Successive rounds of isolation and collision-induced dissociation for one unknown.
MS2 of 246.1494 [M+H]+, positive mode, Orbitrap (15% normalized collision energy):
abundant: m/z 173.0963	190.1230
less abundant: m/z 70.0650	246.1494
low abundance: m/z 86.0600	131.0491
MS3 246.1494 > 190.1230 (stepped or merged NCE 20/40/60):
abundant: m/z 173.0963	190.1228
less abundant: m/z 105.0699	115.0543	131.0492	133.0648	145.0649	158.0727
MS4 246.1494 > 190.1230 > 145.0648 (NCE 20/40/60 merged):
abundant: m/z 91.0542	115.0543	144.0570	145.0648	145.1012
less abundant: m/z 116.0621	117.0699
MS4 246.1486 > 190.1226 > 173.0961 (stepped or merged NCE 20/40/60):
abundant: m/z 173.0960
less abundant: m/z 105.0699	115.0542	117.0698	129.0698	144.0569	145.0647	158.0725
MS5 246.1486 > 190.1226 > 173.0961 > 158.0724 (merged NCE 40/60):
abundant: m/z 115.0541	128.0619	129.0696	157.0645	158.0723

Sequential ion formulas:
C15H20NO2+ -(C3H4O)-> C12H16NO+ -(C2H7N)-> C10H9O+
C15H20NO2+ -(C3H4O)-> C12H16NO+ -(H3N)-> C12H13O+ -(CH3)-> C11H10O+
1. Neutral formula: C15H19NO2
2. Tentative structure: CCC(=O)NCC1CC1c1cccc2c1CCO2
3. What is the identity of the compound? Tasimelteon
